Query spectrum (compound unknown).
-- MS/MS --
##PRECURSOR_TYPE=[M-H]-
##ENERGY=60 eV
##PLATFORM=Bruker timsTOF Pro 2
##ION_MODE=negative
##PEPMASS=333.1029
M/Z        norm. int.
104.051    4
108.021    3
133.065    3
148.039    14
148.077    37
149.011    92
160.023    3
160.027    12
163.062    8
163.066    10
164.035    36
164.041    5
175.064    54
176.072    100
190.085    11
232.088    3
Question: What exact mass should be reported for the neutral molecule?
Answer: 334.1100
Question: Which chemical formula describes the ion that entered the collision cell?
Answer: C15H17N4O3S-
Question: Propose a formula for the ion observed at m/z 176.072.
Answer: C10H10NO2-
Question: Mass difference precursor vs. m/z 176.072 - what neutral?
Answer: C5H7N3OS
Question: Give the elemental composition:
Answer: C15H18N4O3S
Question: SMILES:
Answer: COc1ccc(C2CCCN2C(=O)Nc2nncs2)cc1OC
Question: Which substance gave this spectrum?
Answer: 2-(3,4-dimethoxyphenyl)-N-(1,3,4-thiadiazol-2-yl)pyrrolidine-1-carboxamide
